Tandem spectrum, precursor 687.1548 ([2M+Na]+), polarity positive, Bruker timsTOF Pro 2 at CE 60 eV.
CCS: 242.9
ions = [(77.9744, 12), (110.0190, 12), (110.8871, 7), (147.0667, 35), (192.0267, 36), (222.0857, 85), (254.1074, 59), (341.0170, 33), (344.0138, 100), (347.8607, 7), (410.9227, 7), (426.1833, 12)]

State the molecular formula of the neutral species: C16H16N2O4S
Substructure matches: carboxylic acid; aniline nitrogen; sulfonamide; benzene ring; pyridine
Predicted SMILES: CC1(C)CN(S(=O)(=O)c2cc(C(=O)O)ccn2)c2ccccc21
Putative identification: 2-[(3,3-dimethyl-2,3-dihydro-1H-indol-1-yl)sulfonyl]pyridine-4-carboxylic acid
